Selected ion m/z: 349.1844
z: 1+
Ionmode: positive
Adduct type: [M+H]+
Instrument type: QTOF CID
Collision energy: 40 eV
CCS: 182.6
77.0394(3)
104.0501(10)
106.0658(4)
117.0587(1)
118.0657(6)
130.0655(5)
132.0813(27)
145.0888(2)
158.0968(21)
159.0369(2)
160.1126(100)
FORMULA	C18H22F2N4O
SMILES	CN(C(=O)c1ccnn1CC(F)F)C1CCCN(c2ccccc2)C1
